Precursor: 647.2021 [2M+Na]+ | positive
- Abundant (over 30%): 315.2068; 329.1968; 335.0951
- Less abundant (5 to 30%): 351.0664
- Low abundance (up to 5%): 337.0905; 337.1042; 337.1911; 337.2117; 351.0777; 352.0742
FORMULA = C13H17FN4O2S
RDBE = 7
INSTRUMENT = Bruker timsTOF Pro 2
COLLISION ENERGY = 20 eV
CCS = 254.8
